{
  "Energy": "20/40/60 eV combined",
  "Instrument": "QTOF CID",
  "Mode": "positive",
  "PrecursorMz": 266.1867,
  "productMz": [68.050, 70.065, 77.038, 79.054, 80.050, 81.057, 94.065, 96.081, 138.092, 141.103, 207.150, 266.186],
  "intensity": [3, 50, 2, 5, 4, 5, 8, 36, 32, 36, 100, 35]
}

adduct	[M+H]+
neutral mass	265.1790
precursor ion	C14H24N3O2+
fragments	207.150 C12H19N2O+, 141.103 C7H13N2O+, 138.092 C8H12NO+, 96.081 C6H10N+, 70.065 C4H8N+
diagnostic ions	70.065 = pyrrolinium (proline/pyrrolidine immonium)
formula	C14H23N3O2
rdbe	5
groups	amide, tertiary amine, pyrrolidine
name	1-[(5-tert-butyl-1,3-oxazol-2-yl)methyl]-N-methylpyrrolidine-2-carboxamide
smiles	C(c1ncc(C(C)(C)C)o1)N1CCCC1C(=O)NC
